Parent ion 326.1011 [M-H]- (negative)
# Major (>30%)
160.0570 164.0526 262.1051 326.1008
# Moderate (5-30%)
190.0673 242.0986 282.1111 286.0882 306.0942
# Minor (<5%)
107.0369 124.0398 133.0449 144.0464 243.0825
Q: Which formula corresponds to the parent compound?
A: C16H16F3NO3
Q: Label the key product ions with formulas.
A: 262.1051 C15H14F2NO-; 164.0526 C6H8F2NO2-; 160.0570 C10H7FN-
Q: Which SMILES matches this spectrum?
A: O=C(O)C1CN(C(=O)C2CCc3cc(F)ccc32)CC1C(F)F
Q: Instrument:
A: Bruker timsTOF Pro 2
Q: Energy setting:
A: 20 eV
Q: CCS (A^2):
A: 175.6
